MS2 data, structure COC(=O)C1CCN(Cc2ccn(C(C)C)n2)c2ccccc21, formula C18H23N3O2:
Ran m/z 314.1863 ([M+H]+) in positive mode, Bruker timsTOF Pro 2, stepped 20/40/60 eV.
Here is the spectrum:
Product m/z  height       annotation
81.0457      100          C4H5N2+
123.0925     95           C7H11N2+
130.0657     5            C9H8N+
132.0817     3            C9H10N+
144.0816     4            C10H10N+
204.1027     4            C12H14NO2+
212.1190     5            C13H14N3+
254.1659     24           C16H20N3+
314.1870     67           C18H24N3O2+
